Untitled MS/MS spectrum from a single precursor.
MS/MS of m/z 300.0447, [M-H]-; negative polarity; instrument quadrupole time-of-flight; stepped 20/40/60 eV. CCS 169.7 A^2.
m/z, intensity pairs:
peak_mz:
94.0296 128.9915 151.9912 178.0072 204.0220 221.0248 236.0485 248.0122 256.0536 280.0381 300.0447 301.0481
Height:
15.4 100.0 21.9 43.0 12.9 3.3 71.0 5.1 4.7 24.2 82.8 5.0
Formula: C13H13ClFNO4
Smiles: COC1CC(NC(=O)c2cc(Cl)ccc2F)(C(=O)O)C1
